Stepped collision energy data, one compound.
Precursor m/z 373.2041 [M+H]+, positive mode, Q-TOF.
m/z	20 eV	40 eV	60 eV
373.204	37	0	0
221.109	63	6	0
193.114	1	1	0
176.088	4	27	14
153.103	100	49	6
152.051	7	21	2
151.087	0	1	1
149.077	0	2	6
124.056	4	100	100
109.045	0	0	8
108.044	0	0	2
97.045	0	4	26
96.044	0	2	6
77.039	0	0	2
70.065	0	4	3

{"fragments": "221.109 C12H14FN2O+, 176.088 C11H11FN+, 152.051 C8H7FNO+, 124.056 C7H7FN+, 97.045 C6H6F+", "formula": "C20H25FN4O2", "smiles": "CN(C)Cc1cc(OC2CCN(C(C(N)=O)c3ccc(F)cc3)C2)ccn1"}
